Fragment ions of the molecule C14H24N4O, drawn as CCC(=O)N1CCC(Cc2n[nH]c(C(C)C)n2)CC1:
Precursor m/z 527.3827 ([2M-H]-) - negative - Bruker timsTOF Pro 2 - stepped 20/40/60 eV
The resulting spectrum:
263.188 100 C14H23N4O-
207.161 14 C11H19N4-
190.133 3 C11H16N3-
